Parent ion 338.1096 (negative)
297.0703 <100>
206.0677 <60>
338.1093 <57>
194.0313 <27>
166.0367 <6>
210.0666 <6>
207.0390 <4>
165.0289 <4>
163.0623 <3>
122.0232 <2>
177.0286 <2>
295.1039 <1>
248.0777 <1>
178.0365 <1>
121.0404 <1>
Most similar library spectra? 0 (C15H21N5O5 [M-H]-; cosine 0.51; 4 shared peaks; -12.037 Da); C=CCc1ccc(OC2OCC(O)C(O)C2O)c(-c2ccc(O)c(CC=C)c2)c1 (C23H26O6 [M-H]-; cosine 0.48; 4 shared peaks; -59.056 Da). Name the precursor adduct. [M-H]-. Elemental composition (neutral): C13H17N5O6. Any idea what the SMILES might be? C=CCn1c(=O)n(C2OC(CO)C(O)C2O)c2[nH]c(N)nc(=O)c21. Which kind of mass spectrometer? Orbitrap ID-X. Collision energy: 30% (normalized).
